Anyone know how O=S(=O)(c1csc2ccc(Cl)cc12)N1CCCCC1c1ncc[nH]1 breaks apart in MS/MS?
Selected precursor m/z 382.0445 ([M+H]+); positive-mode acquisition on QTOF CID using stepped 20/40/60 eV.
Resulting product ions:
+++ (>30%): 382.046 [C16H17ClN3O2S2+]
++ (5-30%): 82.053 [C4H6N2+] / 95.061 [C5H7N2+] / 121.077 [C7H9N2+] / 166.972 [C8H4ClS+] / 182.967 / 230.934 [C8H4ClO2S2+]
